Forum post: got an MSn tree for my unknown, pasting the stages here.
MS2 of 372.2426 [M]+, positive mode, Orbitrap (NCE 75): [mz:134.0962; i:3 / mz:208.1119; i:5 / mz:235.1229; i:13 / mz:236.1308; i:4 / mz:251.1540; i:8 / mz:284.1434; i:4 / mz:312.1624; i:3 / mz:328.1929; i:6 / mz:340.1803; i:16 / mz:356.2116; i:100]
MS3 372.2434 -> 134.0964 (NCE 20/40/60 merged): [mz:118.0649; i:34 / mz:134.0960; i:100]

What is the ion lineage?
C25H30N3+ -(C16H18N2)-> C9H12N+
{"formula": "C25H30N3+", "smiles": "CN(C)c1ccc(C(=C2C=CC(=[N+](C)C)C=C2)c2ccc(N(C)C)cc2)cc1", "name": "Gentian violet cation"}
